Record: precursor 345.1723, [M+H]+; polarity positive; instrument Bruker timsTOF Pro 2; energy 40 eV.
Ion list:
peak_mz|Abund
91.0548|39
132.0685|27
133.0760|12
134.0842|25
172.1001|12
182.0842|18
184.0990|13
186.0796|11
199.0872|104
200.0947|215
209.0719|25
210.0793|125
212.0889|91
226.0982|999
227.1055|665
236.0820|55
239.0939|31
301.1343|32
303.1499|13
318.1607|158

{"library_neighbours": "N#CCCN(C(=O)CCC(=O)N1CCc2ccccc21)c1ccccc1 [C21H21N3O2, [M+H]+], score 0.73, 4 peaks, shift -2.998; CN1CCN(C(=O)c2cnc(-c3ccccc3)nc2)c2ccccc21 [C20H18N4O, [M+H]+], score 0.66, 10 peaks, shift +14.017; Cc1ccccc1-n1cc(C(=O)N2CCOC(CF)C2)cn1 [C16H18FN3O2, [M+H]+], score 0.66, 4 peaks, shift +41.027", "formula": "C21H20N4O", "diagnostic_ions": "91.0548 = benzyl/tropylium", "name": "1-benzyl-4-(4-methylpyrimidine-5-carbonyl)-1,2,3,4-tetrahydroquinoxaline", "smiles": "Cc1ncncc1C(=O)N1CCN(Cc2ccccc2)c2ccccc21"}
